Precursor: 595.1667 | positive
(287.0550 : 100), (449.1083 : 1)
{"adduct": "[M+H]+", "candidate_formulas": "C15H28ClF5N8O9 (+1.1 ppm), C27H30O15 (+1.6 ppm), C19H34F4O14S (-1.9 ppm), C20H32ClF4N6O4PS (+4.4 ppm); 450 CHNOPSFCl formulas within 5 ppm", "formula": "C27H30O15", "class": "Flavonoids / Flavonoid glycosides", "np_class": "Shikimates and Phenylpropanoids / Flavonoids / Flavones", "groups": "phenol; alcohol; glycoside; benzene ring", "smiles": "CC1OC(OC2C(Oc3cc(O)c4c(=O)cc(-c5ccc(O)c(O)c5)oc4c3)OC(CO)C(O)C2O)C(O)C(O)C1O", "name": "Lonicerin", "reported_from": "Cynara cardunculus, Mentha x piperita, Lonicera japonica, Trachycarpus fortunei and others", "instrument": "Orbitrap ID-X", "collision_energy": "NCE 20"}
